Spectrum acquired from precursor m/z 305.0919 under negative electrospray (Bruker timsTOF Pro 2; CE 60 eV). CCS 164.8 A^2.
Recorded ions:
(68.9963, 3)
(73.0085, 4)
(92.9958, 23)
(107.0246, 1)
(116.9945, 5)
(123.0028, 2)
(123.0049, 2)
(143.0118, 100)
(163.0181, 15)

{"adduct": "[M-H]-", "formula": "C13H14F4N2O2", "smiles": "COC1CNCC1NC(=O)c1cccc(C(F)(F)F)c1F"}
